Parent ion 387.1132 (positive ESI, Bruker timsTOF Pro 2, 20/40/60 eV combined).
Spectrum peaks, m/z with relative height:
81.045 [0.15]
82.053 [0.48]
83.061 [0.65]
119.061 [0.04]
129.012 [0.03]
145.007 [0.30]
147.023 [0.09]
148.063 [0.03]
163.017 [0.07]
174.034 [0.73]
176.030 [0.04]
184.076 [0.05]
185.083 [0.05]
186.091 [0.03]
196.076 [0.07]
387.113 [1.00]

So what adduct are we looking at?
[M+H]+
Neutral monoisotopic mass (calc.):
386.1049
Identify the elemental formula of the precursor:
C18H19N4O4S+
Exercise: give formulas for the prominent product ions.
196.076 C13H10NO+, 184.076 C12H10NO+, 174.034 C13H4N+, 145.007 C4H5N2O2S+, 119.061 C7H7N2+, 83.061 C4H7N2+, 82.053 C4H6N2+, 81.045 C4H5N2+
Fragment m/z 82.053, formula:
C4H6N2+
Interpret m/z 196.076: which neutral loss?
C5H9N3O3S
What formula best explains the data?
C18H18N4O4S
How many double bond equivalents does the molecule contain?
12
Anyone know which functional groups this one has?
amide; sulfonamide; benzene ring; imidazole
Putative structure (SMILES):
Cn1cnc(S(=O)(=O)NCC(=O)Nc2ccc(Oc3ccccc3)cc2)c1
